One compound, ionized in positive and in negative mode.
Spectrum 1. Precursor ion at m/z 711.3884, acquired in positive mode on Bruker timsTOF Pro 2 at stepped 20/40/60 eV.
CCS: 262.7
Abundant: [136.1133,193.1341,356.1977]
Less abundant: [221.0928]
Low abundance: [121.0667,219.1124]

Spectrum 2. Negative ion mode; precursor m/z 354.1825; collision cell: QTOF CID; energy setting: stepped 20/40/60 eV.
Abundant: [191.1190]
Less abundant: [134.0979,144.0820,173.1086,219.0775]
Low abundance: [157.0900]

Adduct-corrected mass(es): 355.1906 from 711.3884 as [2M+H]+; 355.1898 from 354.1825 as [M-H]-.
Molecular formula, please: C20H25N3O3
Fragment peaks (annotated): from the [M-H]- precursor, 219.0775 C11H11N2O3-, 191.1190 C11H15N2O-, 173.1086 C11H13N2-, 144.0820 C10H10N-, 134.0979 C9H12N-
Top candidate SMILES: COc1cccc(CNC(=O)NCC(=O)Nc2c(C)cc(C)cc2C)c1
Name: 2-({[(3-methoxyphenyl)methyl]carbamoyl}amino)-N-(2,4,6-trimethylphenyl)acetamide
